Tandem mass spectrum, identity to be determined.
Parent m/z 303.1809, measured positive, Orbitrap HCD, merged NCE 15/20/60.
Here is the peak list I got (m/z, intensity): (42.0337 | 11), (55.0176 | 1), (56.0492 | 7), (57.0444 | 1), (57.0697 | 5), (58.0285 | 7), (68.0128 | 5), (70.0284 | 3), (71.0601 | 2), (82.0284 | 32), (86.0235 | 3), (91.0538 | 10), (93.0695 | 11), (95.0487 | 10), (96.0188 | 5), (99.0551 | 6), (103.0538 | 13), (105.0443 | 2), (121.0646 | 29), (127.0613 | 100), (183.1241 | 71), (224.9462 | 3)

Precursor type [M+H]+; M(neutral) = 303.1809 - 1.0073 = 302.1736 Da.
Filtering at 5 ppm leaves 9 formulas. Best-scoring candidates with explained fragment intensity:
C13H26ClF3N2 -0.1 ppm, 10%
C11H23ClN8 +0.7 ppm, 23%
C16H22N4O2 -2.2 ppm, 99%
C9H19FN10O +2.9 ppm, 98%
C9H22N10S -4.4 ppm, 18%
The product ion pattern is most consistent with C16H22N4O2 (mass error -2.2 ppm, RDBE 8).
Fragment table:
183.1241 C8H15N4O+, loss of C8H8O
127.0613 C4H7N4O+, loss of C12H16O
121.0646 C8H9O+, loss of C8H14N4O
103.0538 C8H7+, loss of C8H16N4O2
93.0695 C7H9+, loss of C9H14N4O2
82.0284 C4H4NO+, loss of C12H19N3O
42.0337 C2H4N+, loss of C14H19N3O2
Conclusion: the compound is CC(c1cccc(O)c1)N(C)C(=O)c1cn(C(C)(C)C)nn1, formula C16H22N4O2.
